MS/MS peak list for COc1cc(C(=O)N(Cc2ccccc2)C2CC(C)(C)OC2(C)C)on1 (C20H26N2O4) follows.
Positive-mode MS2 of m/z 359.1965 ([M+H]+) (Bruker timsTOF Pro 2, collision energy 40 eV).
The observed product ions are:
91.055 ... 100% C7H7+, 109.102 ... 13% C8H13+, 126.019 ... 8% C5H4NO3+, 195.077 ... 5% C9H11N2O3+
